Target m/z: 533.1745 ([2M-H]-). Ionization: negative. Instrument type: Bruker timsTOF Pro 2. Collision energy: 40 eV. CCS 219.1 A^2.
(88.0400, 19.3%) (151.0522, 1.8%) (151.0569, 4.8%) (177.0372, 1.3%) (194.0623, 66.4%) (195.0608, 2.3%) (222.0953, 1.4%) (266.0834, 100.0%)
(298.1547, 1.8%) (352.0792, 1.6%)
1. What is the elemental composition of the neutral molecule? C13H14FNO4
2. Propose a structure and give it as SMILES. O=C(O)CCNC(=O)C1COc2ccc(F)cc2C1
